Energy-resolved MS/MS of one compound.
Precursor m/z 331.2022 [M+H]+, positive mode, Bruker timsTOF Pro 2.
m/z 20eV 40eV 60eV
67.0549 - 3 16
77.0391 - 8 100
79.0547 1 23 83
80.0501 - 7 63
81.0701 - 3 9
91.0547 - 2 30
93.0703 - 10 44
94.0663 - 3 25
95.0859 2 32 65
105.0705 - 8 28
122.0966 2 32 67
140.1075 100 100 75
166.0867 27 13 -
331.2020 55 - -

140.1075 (C8H14NO+) dominates at low energy and 77.0391 (C6H5+) at high energy.
Q: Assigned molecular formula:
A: C19H26N2O3
Q: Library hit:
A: N-(1-phenoxybutan-2-yl)-10-oxa-4-azatricyclo[5.2.1.0,2,6]decane-4-carboxamide
Q: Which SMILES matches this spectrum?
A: CCC(COc1ccccc1)NC(=O)N1CC2C3CCC(O3)C2C1
